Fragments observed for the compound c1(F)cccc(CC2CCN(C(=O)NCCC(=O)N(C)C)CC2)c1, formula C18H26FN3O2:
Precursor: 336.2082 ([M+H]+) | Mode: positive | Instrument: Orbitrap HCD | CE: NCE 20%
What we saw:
MAJOR:
143.0815 [C6H11N2O2+]; 194.1339 [C12H17FN+]; 291.1505 [C16H20FN2O2+]
MODERATE:
220.1133 [C13H15FNO+]; 336.2082 [C18H27FN3O2+]
MINOR:
100.0755 [C5H10NO+]; 198.0589; 268.1333
